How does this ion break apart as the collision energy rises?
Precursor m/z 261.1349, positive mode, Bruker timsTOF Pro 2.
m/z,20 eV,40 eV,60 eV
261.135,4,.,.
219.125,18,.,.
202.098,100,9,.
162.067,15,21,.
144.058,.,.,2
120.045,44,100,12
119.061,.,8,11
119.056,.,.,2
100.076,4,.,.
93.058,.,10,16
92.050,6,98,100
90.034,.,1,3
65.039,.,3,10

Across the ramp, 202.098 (C11H12N3O+) is the base peak at the low end and 92.050 (C6H6N+) at the high end.
Question: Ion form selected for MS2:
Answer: [M+H]+
Question: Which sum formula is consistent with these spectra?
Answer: C13H16N4O2
Question: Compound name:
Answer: N-{2-[5-(6-methylpyridin-3-yl)-1,2,4-oxadiazol-3-yl]propan-2-yl}acetamide
Question: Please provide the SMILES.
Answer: CC(=O)NC(C)(C)c1noc(-c2ccc(C)nc2)n1
